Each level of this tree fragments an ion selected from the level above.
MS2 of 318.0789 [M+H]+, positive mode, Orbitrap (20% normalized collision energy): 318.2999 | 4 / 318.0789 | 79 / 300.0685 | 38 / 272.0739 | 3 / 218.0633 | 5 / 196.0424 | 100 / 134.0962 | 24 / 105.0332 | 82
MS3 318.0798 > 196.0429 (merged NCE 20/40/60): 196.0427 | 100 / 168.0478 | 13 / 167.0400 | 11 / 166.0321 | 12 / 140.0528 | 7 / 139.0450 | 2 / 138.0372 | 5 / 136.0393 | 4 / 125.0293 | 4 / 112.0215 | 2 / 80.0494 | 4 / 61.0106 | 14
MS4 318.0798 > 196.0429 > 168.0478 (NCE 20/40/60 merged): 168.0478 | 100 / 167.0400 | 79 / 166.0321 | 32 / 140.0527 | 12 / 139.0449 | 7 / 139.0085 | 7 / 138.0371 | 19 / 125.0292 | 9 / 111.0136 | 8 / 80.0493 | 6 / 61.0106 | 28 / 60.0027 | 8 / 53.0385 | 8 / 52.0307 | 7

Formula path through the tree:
C16H16NO4S+ -(C7H6O2)-> C9H10NO2S+ -(CO)-> C8H10NOS+
Formula: C16H15NO4S
Smiles: O=C(O)CC1CC(C(=O)c2ccccc2)=C2SCCN2C1=O
